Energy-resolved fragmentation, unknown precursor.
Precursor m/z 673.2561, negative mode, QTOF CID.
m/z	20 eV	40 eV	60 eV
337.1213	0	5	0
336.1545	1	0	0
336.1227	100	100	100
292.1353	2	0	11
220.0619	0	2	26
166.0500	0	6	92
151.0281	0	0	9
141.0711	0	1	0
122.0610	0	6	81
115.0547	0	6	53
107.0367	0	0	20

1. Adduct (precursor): [2M-H]-
2. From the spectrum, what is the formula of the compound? C20H19NO4
3. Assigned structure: COc1cc(NC(=O)C2CC23CCc2ccccc23)ccc1C(=O)O
